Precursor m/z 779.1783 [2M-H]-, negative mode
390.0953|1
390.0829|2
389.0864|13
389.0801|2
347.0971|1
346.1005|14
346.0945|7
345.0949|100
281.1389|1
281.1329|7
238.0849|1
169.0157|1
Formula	C15H22N2O6S2
Smiles	CC1CC(C(=O)O)CN(S(=O)(=O)c2ccc(S(=O)(=O)N(C)C)cc2)C1
Instrument	Bruker timsTOF Pro 2
Collision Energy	60 eV
Ccs	252.9
